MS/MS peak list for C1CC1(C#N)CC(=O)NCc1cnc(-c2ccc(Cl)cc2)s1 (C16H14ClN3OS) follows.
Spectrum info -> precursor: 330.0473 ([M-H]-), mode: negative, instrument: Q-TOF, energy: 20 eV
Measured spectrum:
{"mzs": [135.056,159.057,193.044,193.984,223.010,330.048],
 "intensities": [7,36,20,43,4,100],
 "ann": ["C7H7N2O-","","C9H9N2OS-","C9H5ClNS-","C10H8ClN2S-","C16H13ClN3OS-"]}
